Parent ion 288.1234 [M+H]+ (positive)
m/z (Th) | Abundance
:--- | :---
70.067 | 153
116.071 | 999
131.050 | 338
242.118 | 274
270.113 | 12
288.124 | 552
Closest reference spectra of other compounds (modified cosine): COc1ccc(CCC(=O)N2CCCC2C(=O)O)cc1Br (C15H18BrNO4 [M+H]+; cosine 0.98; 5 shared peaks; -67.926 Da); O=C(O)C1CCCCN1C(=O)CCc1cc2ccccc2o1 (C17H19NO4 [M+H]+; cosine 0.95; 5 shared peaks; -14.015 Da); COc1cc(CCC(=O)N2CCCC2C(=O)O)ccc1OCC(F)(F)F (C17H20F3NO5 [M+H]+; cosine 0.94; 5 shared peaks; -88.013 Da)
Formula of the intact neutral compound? C16H17NO4
MS2 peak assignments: 242.118 C15H16NO2+, 131.050 C9H7O+, 116.071 C5H10NO2+
Inferred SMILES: O=C(O)C1CCCN1C(=O)CCc1cc2ccccc2o1
What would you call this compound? (2R)-1-[3-(1-benzofuran-2-yl)propanoyl]pyrrolidine-2-carboxylic acid
Instrument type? Bruker timsTOF Pro 2
CE: 20 eV
CCS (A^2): 165.2
